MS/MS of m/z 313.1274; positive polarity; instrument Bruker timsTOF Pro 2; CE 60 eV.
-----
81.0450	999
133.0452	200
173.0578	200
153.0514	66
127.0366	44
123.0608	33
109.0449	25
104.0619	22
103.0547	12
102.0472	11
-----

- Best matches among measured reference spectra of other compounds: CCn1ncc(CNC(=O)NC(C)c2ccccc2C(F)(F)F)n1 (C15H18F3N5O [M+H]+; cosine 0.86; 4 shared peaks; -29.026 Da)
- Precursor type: [M+H]+
- Calc. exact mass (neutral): 312.1198
- Molecular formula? C14H15F3N4O
- Fragment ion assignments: 173.0578 C9H8F3+; 133.0452 C9H6F+; 81.0450 C4H5N2+
- What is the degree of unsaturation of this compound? 8
- Which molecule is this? 1-{[2-methyl-4-(trifluoromethyl)phenyl]methyl}-3-[(1H-pyrazol-3-yl)methyl]urea
- What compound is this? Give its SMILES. C(NC(=O)NCc1cc[nH]n1)c1ccc(C(F)(F)F)cc1C
